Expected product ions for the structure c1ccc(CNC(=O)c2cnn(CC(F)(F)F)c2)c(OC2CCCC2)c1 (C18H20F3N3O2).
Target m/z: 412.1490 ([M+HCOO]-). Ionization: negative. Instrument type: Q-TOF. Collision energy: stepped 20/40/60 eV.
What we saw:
109.0203 83 C5H2FN2-
129.0272 40 C5H3F2N2-
149.0338 87 C5H4F3N2-
192.0391 252 C6H5F3N3O-
298.0806 313 C13H11F3N3O2-
366.1430 999 C18H19F3N3O2-
412.1535 29
CCS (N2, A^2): 192.9
